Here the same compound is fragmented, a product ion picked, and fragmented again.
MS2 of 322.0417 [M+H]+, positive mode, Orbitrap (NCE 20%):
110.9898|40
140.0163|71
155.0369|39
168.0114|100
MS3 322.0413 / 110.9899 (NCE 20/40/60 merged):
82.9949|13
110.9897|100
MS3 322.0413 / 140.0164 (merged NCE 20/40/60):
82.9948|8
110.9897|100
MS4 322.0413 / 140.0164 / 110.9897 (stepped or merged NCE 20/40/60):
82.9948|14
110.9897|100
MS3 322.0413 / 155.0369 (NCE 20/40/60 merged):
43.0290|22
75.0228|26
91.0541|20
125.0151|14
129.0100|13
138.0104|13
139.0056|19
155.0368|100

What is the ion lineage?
C14H13ClN3O2S+, minus C9H10ClN3O gives C5H3OS+
C14H13ClN3O2S+, minus C8H7ClN2O gives C6H6NOS+, minus CH3N gives C5H3OS+
C14H13ClN3O2S+, minus C7H5NO2S gives C7H8ClN2+
Molecular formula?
C14H12ClN3O2S
Please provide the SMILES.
O=C(CNC(=O)c1cccs1)NN=Cc1cccc(Cl)c1
